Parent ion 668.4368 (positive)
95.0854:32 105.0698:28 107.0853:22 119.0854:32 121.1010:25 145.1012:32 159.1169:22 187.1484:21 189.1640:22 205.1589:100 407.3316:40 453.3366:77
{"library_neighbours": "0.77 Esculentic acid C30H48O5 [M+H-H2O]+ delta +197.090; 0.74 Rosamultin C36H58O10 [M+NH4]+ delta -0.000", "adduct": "[M+NH4]+", "formula": "C36H58O10", "fragments": "453.3366 C30H45O3+; 407.3316 C29H43O+; 205.1589 C14H21O+", "class": "Terpene glycosides", "smiles": "CC1(C)CCC2(C(=O)OC3OC(CO)C(O)C(O)C3O)CCC3(C)C(=CCC4C5(C)CC(O)C(O)C(C)(CO)C5CCC43C)C2C1", "name": "Arjunglucoside II", "instrument": "Orbitrap ID-X, MSn scans merged into one pseudo-MS2", "collision_energy": "stepped or merged NCE 15/20/40/60"}
